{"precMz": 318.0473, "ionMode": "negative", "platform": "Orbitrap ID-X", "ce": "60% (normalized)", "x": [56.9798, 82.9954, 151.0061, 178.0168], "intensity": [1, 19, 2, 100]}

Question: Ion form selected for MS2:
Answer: [M-H]-
Question: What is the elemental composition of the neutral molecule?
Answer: C15H14ClN3OS
Question: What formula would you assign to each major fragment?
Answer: 82.9954 C4H3S-
Question: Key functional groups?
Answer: alcohol, benzene ring, thiophene, pyrimidine, aryl chloride
Question: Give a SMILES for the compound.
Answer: OC(CCNc1ncnc2ccc(Cl)cc12)c1ccsc1
